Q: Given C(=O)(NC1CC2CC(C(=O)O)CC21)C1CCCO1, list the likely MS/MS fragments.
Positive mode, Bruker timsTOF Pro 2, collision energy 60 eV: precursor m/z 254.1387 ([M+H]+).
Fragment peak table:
> 30 %: 77.039,91.054 | 5–30 %: 71.049,93.070,78.046
Ion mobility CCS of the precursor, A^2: 162.6
